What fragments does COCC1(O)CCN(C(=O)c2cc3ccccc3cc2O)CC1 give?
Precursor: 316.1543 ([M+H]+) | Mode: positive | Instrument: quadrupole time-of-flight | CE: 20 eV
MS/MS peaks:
171.0445, 999 [C11H7O2+]; 146.1180, 946 [C7H16NO2+]; 128.1073, 561 [C7H14NO+]; 316.1547, 497 [C18H22NO4+]; 298.1444, 185 [C18H20NO3+];
96.0809, 145 [C6H10N+]; 266.1179, 101 [C17H16NO2+]; 212.0712, 78 [C13H10NO2+]
CCS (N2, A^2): 175.7
